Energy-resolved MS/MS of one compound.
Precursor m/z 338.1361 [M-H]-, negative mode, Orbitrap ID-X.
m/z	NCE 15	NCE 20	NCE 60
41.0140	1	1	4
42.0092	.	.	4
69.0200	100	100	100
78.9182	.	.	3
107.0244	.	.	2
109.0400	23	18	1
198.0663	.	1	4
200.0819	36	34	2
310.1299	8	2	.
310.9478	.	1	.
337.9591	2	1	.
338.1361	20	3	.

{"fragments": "109.0400 C5H5N2O-; 69.0200 CHN4-", "formula": "C16H17N7O2", "smiles": "Cn1ccnc1C(=O)c1cccc(NC(=O)CCCn2cnnn2)c1"}
